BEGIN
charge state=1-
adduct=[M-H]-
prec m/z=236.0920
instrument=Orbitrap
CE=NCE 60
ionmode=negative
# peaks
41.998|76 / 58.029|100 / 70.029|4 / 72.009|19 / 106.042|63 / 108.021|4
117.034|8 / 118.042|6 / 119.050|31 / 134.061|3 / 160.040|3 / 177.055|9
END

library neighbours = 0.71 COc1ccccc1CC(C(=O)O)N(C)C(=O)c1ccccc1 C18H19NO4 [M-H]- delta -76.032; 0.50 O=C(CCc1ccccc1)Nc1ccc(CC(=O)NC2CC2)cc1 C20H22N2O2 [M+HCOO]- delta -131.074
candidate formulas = C7H16ClN5O2 (+0.1 ppm), C6H16N5O3P (+0.8 ppm), C13H16FNS (+2.2 ppm), C10H17F2NOS (-2.6 ppm), C12H15NO4 (-3.5 ppm)
formula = C12H15NO4
fragments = 119.050 C8H7O-; 106.042 C7H6O-; 72.009 C2H2NO2-; 58.029 C2H4NO-; 41.998 CNO-
diagnostic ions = 41.998 = cyanate
class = Amino acids, peptides, and analogues
smiles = COc1ccc(CC(NC(C)=O)C(=O)O)cc1
name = 2-acetamido-3-(4-methoxyphenyl)propanoic Acid
